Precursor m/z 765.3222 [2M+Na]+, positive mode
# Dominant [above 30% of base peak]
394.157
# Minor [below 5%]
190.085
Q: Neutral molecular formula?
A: C20H25N3O2S
Q: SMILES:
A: Cc1cccc(Cc2cnc(NC(=O)CN3CCOCC34CCC4)s2)c1
Q: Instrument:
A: Bruker timsTOF Pro 2
Q: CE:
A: 60 eV
Q: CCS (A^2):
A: 286.9
